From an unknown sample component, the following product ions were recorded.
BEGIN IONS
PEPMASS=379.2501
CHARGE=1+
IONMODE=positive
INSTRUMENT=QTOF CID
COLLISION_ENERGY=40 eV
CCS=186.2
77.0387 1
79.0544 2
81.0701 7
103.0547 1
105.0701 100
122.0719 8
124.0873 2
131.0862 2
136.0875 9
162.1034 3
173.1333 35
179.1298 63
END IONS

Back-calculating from [M+H]+, 379.2501 - 1.0073 yields a neutral mass of 378.2428 Da.
Considering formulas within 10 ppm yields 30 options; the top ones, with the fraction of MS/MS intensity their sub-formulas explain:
C20H31FN4O2 -0.7 ppm, 100%
C21H35N2O2P -2.1 ppm, 100%
C23H30N4O +2.3 ppm, 100%
C22H34O5 +5.8 ppm, 100%
C16H27FN10 +6.4 ppm, 100%
Explained-intensity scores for C23H30N4O and C22H34O5 are indistinguishable; the molecular formula is C23H30N4O (+2.3 ppm, RDBE 11).
Fragment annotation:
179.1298 C9H15N4+, loss of C14H16O
173.1333 C13H17+, loss of C10H14N4O
162.1034 C9H12N3+, loss of C14H19NO
136.0875 C7H10N3+, loss of C16H21NO
122.0719 C6H8N3+, loss of C17H23NO
105.0701 C8H9+, loss of C15H22N4O
81.0701 C6H9+, loss of C17H22N4O
Substructures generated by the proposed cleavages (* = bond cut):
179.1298 *N1CCCN(c2cccnn2)CC1
173.1333 *C1(c2cccc(C)c2)CCCCC1
162.1034 *CCCN(CC*)c1cccnn1
81.0701 *C1(*)CCCCC1
Note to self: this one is Cc1cccc(C2(C(=O)N3CCCN(c4cccnn4)CC3)CCCCC2)c1, C23H30N4O.
Closely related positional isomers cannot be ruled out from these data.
